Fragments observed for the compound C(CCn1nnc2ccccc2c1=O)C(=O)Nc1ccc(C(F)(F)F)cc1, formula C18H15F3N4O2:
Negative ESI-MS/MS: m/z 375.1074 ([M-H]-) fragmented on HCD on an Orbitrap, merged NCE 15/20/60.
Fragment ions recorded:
strong (>30%): 146.0354 [C7H4N3O-]
medium (5-30%): 90.0342 [C6H4N-] 118.0291 [C7H4NO-] 375.1074 [C18H14F3N4O2-]
weak (<5%): 41.9980 [CNO-]
